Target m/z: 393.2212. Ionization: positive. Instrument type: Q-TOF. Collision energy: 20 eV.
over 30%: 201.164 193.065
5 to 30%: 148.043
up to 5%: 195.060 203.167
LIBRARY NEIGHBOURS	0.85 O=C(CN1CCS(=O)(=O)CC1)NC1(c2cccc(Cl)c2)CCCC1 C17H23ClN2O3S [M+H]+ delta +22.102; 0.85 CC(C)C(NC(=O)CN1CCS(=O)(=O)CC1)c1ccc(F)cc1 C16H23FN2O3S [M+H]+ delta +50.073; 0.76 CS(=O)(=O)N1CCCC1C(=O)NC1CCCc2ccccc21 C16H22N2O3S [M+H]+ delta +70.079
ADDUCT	[M+H]+
CANDIDATE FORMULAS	C21H32N2O3S (+1.4 ppm), C18H30F6O2 (-2.7 ppm), C17H34ClN4O2P (+8.0 ppm), C16H30ClFN6O2 (+9.3 ppm); 62 CHNOPSFCl formulas within 10 ppm
FORMULA	C21H32N2O3S
SMILES	CC(C)(C)c1ccc(C2(NC(=O)CN3CCS(=O)(=O)CC3)CCCC2)cc1
